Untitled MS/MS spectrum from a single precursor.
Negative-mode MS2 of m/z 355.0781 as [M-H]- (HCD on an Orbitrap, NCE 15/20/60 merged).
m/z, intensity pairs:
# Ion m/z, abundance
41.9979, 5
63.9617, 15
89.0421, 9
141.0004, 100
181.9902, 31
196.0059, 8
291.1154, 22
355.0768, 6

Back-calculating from [M-H]-, 355.0781 + 1.0073 yields a neutral mass of 356.0854 Da.
Neutral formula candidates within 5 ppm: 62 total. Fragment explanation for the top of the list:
C12H18F2N2O6S 0.0 ppm, 100%
C9H21N6O3PS2 -0.1 ppm, 84%
C10H21ClN6O2S2 -0.6 ppm, 100%
C15H20N2O4S2 -3.0 ppm, 100%
Tie-break: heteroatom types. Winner C15H20N2O4S2 (-3.0 ppm, RDBE 7); runner-up C12H18F2N2O6S needs more element kinds.
The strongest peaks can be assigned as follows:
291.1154 C15H19N2O2S-, loss of sulfur dioxide (O2S)
181.9902 C7H4NO3S-, loss of C8H15NOS
141.0004 C6H5O2S-, loss of C9H14N2O2S
89.0421 C4H9S-, loss of C11H10N2O4S
63.9617 O2S-, loss of C15H19N2O2S
Verdict: CC(C)(C)SCCNC(=O)CN1C(=O)c2ccccc2S1(=O)=O (formula C15H20N2O4S2).
